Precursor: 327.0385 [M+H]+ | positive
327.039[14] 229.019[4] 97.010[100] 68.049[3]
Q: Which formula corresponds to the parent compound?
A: C14H15ClN2OS2
Q: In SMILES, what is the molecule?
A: O=C(NC1CCN(Cc2ccsc2)C1)c1ccc(Cl)s1
Q: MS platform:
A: Orbitrap ID-X
Q: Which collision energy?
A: 30% (normalized)
